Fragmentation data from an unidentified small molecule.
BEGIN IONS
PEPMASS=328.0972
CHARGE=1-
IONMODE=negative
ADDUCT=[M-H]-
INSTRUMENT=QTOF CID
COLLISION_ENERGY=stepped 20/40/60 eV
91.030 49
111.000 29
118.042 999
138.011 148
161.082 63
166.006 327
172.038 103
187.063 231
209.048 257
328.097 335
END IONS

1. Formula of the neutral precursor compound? C16H16ClN5O
2. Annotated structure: CC(NC(=O)NCc1ccc(Cl)cc1)c1nnc2ccccn12
3. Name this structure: 1-[(4-chlorophenyl)methyl]-3-(1-{[1,2,4]triazolo[4,3-a]pyridin-3-yl}ethyl)urea
